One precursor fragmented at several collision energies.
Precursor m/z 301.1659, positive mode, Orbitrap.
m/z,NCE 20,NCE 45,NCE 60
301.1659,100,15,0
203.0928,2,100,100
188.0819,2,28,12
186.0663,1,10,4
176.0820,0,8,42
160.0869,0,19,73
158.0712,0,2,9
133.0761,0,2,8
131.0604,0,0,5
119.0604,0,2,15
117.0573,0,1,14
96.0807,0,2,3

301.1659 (C16H21N4O2+) dominates at low energy and 203.0928 (C10H11N4O+) at high energy.
1. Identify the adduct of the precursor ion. [M+H]+
2. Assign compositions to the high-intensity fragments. 203.0928 C10H11N4O+; 188.0819 C10H10N3O+; 160.0869 C9H10N3+; 119.0604 C7H7N2+
3. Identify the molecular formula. C16H20N4O2
4. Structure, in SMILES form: Cn1cc(-c2cncc(C(=O)NC3CCC(O)CC3)c2)cn1
